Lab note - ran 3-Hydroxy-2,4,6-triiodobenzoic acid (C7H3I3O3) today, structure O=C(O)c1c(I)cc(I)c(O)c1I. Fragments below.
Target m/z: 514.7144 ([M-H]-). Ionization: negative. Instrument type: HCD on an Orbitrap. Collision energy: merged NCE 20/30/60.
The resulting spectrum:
126.9045|999 I-
343.8186|125 C6H2I2O-
387.8089|43 C7H2I2O3-
470.7232|172 C6H2I3O-
514.7130|64 C7H2I3O3-
